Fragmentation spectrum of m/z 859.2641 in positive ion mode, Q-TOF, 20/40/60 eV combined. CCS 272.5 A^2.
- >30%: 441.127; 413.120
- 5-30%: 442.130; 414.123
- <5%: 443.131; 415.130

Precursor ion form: [2M+Na]+. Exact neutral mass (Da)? 418.1365. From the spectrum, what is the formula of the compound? C19H17F3N6O2.
